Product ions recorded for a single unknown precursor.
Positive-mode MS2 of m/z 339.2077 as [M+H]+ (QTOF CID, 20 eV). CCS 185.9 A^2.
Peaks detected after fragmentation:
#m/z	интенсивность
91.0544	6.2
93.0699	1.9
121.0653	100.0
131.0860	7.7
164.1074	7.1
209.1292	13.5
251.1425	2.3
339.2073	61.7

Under [M+H]+, neutral M equals 339.2077 - 1.0073 = 338.2004 Da.
Within 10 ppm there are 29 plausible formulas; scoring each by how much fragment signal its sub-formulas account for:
C18H27FN2O3 -0.4 ppm, 98%
C21H26N2O2 +2.9 ppm, 100%
C16H27ClN6 +5.5 ppm, 98%
C18H30N2O2S -7.0 ppm, 98%
With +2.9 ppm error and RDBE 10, C21H26N2O2 fits the fragments better than the alternatives.
Product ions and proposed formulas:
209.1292 C11H17N2O2+, loss of C10H10
164.1074 C10H14NO+, loss of C11H13NO
131.0860 C10H11+, loss of C11H16N2O2
121.0653 C8H9O+, loss of C13H18N2O
91.0544 C7H7+, loss of C14H20N2O2; benzyl/tropylium
Compound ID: 2-{[(2-methoxyphenyl)methyl](methyl)amino}-N-(1,2,3,4-tetrahydronaphthalen-1-yl)acetamide; molecular formula C21H26N2O2; SMILES C1Cc2ccccc2C(NC(=O)CN(C)Cc2ccccc2OC)C1
